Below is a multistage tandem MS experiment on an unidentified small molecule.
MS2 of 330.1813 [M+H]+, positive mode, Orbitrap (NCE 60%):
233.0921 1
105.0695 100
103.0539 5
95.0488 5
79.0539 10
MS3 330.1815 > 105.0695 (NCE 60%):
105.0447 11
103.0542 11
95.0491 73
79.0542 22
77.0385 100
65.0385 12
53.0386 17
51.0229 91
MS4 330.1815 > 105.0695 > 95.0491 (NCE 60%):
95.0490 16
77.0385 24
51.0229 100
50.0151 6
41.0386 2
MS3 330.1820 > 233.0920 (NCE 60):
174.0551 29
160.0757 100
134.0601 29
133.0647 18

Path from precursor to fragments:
C18H24N3O3+ -(C10H15N3O3)-> C8H9+
What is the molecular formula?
C18H23N3O3
Output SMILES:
Cc1ccccc1CNC1CC(Cn2cc(C(=O)O)cn2)CC1O
